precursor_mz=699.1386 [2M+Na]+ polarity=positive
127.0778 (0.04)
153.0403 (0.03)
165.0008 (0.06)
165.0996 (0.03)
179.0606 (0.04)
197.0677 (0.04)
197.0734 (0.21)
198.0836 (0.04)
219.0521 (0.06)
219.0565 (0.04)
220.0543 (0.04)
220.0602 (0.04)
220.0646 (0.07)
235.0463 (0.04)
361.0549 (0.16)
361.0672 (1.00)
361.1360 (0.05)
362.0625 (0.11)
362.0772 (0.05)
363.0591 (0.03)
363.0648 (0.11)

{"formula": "C15H18N2O3S2", "fragments": "219.0565 C9H12N2NaOS+, 197.0734 C9H13N2OS+", "smiles": "C1(CNc2nc(CS(=O)(=O)c3ccccc3)cs2)CCCO1", "name": "4-[(benzenesulfonyl)methyl]-N-[(oxolan-2-yl)methyl]-1,3-thiazol-2-amine", "instrument": "Bruker timsTOF Pro 2", "collision_energy": "60 eV", "ccs": "246.9"}
